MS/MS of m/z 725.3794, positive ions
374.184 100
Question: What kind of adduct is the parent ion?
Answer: [2M+Na]+
Question: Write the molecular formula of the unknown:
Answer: C21H25N3O2
Question: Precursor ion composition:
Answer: C42H50N6NaO4+
Question: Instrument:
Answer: Bruker timsTOF Pro 2
Question: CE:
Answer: 40 eV
Question: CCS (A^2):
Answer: 274.5
